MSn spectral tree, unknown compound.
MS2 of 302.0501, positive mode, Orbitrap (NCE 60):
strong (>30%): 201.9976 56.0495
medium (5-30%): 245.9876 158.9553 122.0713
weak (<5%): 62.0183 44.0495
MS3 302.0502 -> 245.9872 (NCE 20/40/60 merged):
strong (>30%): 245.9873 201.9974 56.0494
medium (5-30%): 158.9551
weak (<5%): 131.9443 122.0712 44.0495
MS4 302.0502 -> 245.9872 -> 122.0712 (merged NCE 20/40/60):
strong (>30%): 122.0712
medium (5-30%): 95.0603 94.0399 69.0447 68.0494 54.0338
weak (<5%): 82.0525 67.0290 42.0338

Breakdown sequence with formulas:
C11H17BrN3O2+ -(C4H8)-> C7H9BrN3O2+ -(CHBrO2)-> C6H8N3+
Question: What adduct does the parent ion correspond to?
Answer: [M+H]+
Question: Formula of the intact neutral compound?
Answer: C11H16BrN3O2
Question: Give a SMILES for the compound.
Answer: CC(C)(C)OC(=O)N1CCn2c(Br)cnc2C1
